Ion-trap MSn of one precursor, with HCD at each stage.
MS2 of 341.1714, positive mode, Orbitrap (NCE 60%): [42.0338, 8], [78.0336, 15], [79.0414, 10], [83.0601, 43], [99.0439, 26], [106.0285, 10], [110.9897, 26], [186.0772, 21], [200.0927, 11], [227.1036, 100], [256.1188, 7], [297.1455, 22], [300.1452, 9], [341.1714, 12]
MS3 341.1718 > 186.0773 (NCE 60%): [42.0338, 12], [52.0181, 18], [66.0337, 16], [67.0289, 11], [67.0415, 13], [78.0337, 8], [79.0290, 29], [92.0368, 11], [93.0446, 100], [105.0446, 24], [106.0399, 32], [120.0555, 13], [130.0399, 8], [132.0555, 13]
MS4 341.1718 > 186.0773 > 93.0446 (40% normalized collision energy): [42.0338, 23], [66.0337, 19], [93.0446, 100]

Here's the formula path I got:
C17H21N6O2+ -(C8H13NO2)-> C9H8N5+
Which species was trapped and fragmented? [M+H]+. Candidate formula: C17H20N6O2. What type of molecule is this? Organoheterocyclic compounds > Azaspirodecane derivatives. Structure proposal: Cc1nccn1-c1cc(N2CCC3(CC2)OCCO3)nc2ccnn12.
